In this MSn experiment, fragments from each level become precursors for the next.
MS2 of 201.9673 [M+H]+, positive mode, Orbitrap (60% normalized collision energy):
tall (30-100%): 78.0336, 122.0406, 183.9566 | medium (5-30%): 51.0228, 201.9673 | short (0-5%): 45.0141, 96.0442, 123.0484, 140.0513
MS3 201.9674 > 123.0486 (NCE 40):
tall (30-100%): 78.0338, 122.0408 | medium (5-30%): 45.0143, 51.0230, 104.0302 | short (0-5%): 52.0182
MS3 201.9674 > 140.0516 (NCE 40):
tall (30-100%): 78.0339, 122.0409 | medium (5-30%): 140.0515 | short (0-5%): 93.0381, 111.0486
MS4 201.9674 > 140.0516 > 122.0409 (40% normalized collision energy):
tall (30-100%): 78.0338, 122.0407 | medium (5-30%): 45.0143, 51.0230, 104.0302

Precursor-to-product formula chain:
C5H6BBrNO2+ -(Br)-> C5H6BNO2+
Deduce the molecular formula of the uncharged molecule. C5H5BBrNO2
Please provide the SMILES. OB(O)c1ccc(Br)nc1
